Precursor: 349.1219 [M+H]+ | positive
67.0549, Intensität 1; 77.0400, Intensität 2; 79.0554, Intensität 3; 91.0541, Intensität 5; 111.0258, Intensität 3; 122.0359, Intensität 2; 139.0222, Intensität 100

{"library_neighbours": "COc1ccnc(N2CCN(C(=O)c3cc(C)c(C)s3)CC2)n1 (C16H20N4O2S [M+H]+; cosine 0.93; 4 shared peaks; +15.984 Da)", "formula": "C17H20N2O4S", "fragments": "139.0222 C7H7OS+, 111.0258 C6H7S+, 91.0541 C7H7+", "smiles": "COc1cc(NC(=O)CNC(=O)c2cc(C)c(C)s2)cc(OC)c1", "name": "N-(3,5-dimethoxyphenyl)-2-[(4,5-dimethylthiophen-2-yl)formamido]acetamide", "instrument": "Bruker timsTOF Pro 2", "collision_energy": "60 eV", "ccs": "186.3"}
